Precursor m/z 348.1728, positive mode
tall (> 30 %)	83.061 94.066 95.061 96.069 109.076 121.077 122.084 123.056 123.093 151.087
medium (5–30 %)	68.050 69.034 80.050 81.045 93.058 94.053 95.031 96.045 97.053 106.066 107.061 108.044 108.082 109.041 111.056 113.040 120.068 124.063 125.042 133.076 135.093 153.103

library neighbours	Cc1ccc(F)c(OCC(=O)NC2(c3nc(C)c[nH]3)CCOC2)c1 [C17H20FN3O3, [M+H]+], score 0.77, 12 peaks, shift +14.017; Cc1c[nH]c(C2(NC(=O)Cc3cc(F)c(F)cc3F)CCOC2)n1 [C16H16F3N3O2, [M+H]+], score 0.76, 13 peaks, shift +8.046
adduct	[M+H]+
formula	C18H22FN3O3
precursor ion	C18H23FN3O3+
smiles	CC(CNC(=O)C1CCOC1c1ccnn1C)Oc1cccc(F)c1
instrument	Bruker timsTOF Pro 2
collision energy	60 eV
ccs	173.4
